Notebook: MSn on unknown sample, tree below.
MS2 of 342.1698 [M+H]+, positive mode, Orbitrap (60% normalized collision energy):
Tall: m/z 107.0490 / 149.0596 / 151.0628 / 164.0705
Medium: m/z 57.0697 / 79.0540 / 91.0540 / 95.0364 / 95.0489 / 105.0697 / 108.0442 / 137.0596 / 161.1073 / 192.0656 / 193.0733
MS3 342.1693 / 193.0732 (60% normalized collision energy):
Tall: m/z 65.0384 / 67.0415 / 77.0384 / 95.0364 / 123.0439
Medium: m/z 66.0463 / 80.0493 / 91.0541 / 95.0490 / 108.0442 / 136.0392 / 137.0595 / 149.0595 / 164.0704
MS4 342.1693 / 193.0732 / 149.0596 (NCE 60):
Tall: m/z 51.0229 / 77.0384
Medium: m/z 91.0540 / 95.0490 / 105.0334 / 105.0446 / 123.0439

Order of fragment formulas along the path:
C20H24NO4+, minus C10H13O gives C10H11NO3+, minus CH2NO gives C9H9O2+
{"formula": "C20H23NO4", "smiles": "CCC(C)c1ccc(OCC(=O)Nc2ccc3c(c2)OCCO3)cc1"}
